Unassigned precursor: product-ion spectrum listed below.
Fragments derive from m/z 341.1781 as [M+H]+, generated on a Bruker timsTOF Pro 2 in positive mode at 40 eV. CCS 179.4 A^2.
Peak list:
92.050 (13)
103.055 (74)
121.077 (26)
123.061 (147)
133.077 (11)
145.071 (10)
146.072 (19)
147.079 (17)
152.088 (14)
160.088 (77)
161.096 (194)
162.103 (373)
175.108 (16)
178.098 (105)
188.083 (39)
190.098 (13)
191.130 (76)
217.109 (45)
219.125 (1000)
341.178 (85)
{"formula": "C19H21FN4O", "rdbe": "11", "smiles": "Cc1cc(C(=O)N(C)C(C)c2ccccc2F)c2c(C)nn(C)c2n1", "name": "N-[1-(2-fluorophenyl)ethyl]-N,1,3,6-tetramethyl-1H-pyrazolo[3,4-b]pyridine-4-carboxamide"}
